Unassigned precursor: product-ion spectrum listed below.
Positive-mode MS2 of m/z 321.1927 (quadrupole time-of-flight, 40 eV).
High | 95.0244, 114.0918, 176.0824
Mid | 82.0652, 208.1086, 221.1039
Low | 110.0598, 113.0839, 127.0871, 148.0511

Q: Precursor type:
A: [M+H]+
Q: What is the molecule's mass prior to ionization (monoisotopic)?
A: 320.1848
Q: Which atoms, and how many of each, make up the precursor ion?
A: C16H25N4O3+
Q: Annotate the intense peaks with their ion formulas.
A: 221.1039 C10H13N4O2+; 208.1086 C10H14N3O2+; 176.0824 C9H10N3O+; 114.0918 C6H12NO+; 95.0244 C4H3N2O+
Q: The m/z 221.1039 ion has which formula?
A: C10H13N4O2+
Q: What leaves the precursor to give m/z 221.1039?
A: C6H12O
Q: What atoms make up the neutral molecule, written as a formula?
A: C16H24N4O3
Q: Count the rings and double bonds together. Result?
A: 7
Q: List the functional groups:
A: amide, methoxy, pyrrolidine, pyrazole
Q: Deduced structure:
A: COCC1(C(N)=O)CCCN1C(=O)c1ccnn1C1CCCC1
